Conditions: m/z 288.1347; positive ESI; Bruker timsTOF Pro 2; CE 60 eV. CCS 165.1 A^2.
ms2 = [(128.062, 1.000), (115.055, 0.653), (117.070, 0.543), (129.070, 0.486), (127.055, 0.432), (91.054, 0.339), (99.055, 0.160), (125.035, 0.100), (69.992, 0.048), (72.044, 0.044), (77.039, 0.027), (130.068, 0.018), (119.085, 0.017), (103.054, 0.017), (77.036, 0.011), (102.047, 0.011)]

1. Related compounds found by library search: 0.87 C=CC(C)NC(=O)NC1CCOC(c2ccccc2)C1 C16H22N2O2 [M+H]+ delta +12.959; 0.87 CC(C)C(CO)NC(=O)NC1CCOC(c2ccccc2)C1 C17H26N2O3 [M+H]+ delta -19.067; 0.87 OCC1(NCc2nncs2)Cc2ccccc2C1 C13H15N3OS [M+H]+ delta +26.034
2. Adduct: [M+H]+
3. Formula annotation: C15H17N3O3
4. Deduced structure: Cc1cc(NC(=O)NC2(CO)Cc3ccccc3C2)no1
5. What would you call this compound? 1-[2-(hydroxymethyl)-2,3-dihydro-1H-inden-2-yl]-3-(5-methyl-1,2-oxazol-3-yl)urea
